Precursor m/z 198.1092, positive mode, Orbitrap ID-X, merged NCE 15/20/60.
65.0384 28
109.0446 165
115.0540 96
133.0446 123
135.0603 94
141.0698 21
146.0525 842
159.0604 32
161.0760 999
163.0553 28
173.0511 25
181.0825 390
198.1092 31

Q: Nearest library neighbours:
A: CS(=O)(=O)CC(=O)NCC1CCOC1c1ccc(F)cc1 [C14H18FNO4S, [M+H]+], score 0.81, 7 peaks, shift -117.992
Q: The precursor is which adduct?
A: [M+H]+
Q: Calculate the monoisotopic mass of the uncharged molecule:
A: 197.1016
Q: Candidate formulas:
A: C11H13F2N (+1.6 ppm), C6H11N7O (-3.0 ppm), C5H15N3O5 (+3.8 ppm), C8H14F3NO (-4.2 ppm)
Q: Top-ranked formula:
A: C11H13F2N
Q: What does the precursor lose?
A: H3N (ammonia) to 181.0825
Q: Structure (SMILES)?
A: NCC(=CF)CCc1ccc(F)cc1
Q: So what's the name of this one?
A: Mofegiline
